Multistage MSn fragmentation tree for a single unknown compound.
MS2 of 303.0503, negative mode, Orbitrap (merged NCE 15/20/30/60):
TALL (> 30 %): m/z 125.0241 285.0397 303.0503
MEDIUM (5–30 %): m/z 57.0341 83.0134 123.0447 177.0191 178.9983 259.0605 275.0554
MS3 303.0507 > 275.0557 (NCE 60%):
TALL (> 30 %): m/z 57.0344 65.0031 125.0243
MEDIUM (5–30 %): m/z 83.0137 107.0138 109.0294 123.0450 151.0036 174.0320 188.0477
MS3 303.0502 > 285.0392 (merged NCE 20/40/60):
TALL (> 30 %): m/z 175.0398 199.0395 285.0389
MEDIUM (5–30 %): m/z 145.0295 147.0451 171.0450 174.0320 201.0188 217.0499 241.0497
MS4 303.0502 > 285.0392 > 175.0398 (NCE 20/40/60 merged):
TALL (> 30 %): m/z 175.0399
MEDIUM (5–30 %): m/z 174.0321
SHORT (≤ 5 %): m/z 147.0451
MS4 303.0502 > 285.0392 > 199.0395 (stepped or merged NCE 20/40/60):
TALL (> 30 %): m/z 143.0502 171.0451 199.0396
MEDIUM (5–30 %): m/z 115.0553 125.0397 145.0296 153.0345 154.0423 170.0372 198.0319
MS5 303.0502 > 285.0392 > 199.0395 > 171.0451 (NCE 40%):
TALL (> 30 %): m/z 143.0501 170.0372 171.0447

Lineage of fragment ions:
C15H11O7- -(CO)-> C14H11O6-
C15H11O7- -(H2O)-> C15H9O6- -(C3H2O3)-> C12H7O3- -(CO)-> C11H7O2-
Adduct:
[M-H]-
Based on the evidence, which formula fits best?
C15H12O7
Biosynthetic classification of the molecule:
Shikimates and Phenylpropanoids / Flavonoids
Connectivity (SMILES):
O=C1c2c(O)cc(O)cc2OC(c2ccc(O)c(O)c2)C1O
Can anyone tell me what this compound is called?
Taxifolin
